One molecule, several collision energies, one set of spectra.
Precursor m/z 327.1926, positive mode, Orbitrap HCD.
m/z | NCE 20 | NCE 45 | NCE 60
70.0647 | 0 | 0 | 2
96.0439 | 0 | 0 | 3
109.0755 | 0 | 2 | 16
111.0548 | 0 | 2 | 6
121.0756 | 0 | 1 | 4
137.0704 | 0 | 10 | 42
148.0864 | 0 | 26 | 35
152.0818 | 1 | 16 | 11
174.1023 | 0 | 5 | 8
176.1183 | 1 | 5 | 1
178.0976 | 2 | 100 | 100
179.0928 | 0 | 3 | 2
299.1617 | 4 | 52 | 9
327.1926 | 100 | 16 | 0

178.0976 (C9H12N3O+) becomes the base peak at high energy, while 327.1926 (C17H23N6O+) holds that role at low energy.
1. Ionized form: [M+H]+
2. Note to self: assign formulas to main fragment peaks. 299.1617 C15H19N6O+, 178.0976 C9H12N3O+, 152.0818 C7H10N3O+, 148.0864 C8H10N3+, 137.0704 C7H9N2O+
3. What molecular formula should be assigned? C17H22N6O
4. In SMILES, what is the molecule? COc1cc(N2CCN(c3cc(C4CCC4)ncn3)CC2)ncn1
